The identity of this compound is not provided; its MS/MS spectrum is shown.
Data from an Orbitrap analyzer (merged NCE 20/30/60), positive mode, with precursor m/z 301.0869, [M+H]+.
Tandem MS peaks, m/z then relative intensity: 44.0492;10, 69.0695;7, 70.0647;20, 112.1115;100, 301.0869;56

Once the [M+H]+ adduct is accounted for, M = 301.0869 - 1.0073 = 300.0796 Da.
We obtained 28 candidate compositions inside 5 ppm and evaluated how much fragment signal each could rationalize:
C14H18Cl2N2O 0.0 ppm, 100%
C13H18ClN2O2P +0.6 ppm, 100%
C8H15F2N4O4P -0.9 ppm, 100%
Result: C14H18Cl2N2O (0.0 ppm, RDBE 6). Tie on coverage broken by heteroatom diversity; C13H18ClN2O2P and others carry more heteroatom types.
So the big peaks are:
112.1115 C7H14N+, loss of C7H5Cl2NO
70.0647 C4H8N+, loss of C10H11Cl2NO
69.0695 C5H9+, loss of C9H10Cl2N2O
44.0492 C2H6N+, loss of C12H13Cl2NO
Substructure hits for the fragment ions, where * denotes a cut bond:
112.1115 *CN1CCC(C)CC1
Match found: C14H18Cl2N2O / CC1CCN(CC(=O)Nc2cc(Cl)ccc2Cl)CC1
